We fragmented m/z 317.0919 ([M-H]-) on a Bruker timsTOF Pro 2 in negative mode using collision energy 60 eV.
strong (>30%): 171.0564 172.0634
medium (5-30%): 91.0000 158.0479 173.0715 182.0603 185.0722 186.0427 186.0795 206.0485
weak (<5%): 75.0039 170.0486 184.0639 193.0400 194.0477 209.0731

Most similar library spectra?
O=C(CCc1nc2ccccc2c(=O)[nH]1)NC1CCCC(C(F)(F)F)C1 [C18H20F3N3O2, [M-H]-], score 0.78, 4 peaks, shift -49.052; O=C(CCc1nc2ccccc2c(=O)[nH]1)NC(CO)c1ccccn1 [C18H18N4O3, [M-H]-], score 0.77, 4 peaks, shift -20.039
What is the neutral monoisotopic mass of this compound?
318.0991
What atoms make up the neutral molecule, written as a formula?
C14H14F4N2O2
Peak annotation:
186.0795 C11H10N2O-; 185.0722 C11H9N2O-; 184.0639 C11H8N2O-; 173.0715 C10H9N2O-; 171.0564 C10H7N2O-; 170.0486 C10H6N2O-; 91.0000 C3HF2O-; 75.0039 C3HF2-
Structural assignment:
c12cc(CC)ccc1nc(COCC(F)(F)C(F)F)[nH]c2=O
What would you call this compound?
6-ethyl-2-[(2,2,3,3-tetrafluoropropoxy)methyl]-3,4-dihydroquinazolin-4-one
